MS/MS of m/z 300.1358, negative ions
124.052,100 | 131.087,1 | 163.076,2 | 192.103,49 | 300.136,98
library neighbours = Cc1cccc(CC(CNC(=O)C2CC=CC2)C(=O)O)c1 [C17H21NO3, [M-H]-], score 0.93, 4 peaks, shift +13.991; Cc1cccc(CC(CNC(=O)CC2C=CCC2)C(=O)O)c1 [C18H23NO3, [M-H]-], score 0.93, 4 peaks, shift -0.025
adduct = [M-H]-
candidate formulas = C16H19N3O3 (+1.4 ppm), C14H21F2N3S (+2.2 ppm), C13H26ClF2NS (-3.9 ppm), C14H24NO4P (-4.0 ppm), C10H21F2N3O5 (-6.1 ppm); 31 CHNOPSFCl formulas within 10 ppm
formula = C16H19N3O3
fragments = 192.103 C11H14NO2-, 124.052 C5H6N3O-
rdbe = 9
groups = carboxylic acid, amide, benzene ring, pyrazole
smiles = Cc1cccc(CC(CNC(=O)Cn2cccn2)C(=O)O)c1
instrument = Bruker timsTOF Pro 2
collision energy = 20 eV
ccs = 177.7
